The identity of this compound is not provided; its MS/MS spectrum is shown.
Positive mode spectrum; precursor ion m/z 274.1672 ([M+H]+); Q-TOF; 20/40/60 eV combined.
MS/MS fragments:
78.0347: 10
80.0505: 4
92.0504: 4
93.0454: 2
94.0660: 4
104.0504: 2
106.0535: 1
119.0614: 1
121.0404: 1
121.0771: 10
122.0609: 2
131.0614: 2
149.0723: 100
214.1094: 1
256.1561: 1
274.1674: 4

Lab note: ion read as [M+H]+, so M = 274.1672 - 1.0073 = 273.1599 Da.
Candidate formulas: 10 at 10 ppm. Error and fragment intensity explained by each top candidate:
C11H20FN5O2 -0.7 ppm, 100%
C12H24N3O2P -2.5 ppm, 98%
C13H24ClN3O -3.2 ppm, 86%
C14H19N5O +3.5 ppm, 100%
Parsimony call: C14H19N5O (+3.5 ppm, RDBE 8) beats C11H20FN5O2, which covers the fragments equally but needs more heteroatom kinds.
Subformula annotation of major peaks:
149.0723 C8H9N2O+, loss of C6H11N3
121.0771 C7H9N2+, loss of C7H11N3O
94.0660 C6H8N+, loss of C8H12N4O
92.0504 C6H6N+, loss of C8H14N4O
80.0505 C5H6N+, loss of C9H14N4O
78.0347 C5H4N+, loss of C9H16N4O
Q: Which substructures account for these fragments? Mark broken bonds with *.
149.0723 *C(=O)c1cccnc1N(C)C
121.0771 *c1cccnc1N(C)C
80.0505 *c1cccnc1*
78.0347 *c1cccnc1*
Answer: C14H19N5O, CC(C)n1cc(NC(=O)c2cccnc2N(C)C)cn1
